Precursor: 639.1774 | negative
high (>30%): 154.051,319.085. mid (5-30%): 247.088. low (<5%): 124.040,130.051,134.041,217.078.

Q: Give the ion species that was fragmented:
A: [2M-H]-
Q: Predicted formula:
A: C14H13FN4O4
Q: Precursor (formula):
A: C28H25F2N8O8-
Q: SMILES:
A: O=C(O)C1COCCN1C(=O)c1cn(-c2ccc(F)cc2)nn1
Q: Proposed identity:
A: 4-[1-(4-fluorophenyl)-1H-1,2,3-triazole-4-carbonyl]morpholine-3-carboxylic acid
Q: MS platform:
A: Bruker timsTOF Pro 2
Q: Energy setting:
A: 20/40/60 eV combined
Q: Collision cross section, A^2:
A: 233.2
